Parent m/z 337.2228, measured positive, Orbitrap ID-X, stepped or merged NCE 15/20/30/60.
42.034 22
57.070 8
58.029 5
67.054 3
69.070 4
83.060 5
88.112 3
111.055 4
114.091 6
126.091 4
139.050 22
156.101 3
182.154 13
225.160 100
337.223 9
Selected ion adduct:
[M+H]+
Candidate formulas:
C17H36O2S2 (-0.4 ppm), C15H30F2N4S (-1.2 ppm), C17H28N4O3 (-1.8 ppm), C16H32O7 (+2.1 ppm), C10H28N10OS (-3.9 ppm); 9 CHNOPSFCl formulas within 5 ppm
Molecular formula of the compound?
C17H28N4O3
Annotate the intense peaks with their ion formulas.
225.160 C12H21N2O2+; 139.050 C6H7N2O2+; 42.034 C2H4N+
List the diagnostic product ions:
57.070 = butyl cation
Inferred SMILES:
CCCCN(C)C(=O)C1CCN(C(=O)c2cn(C)c(=O)n2C)CC1
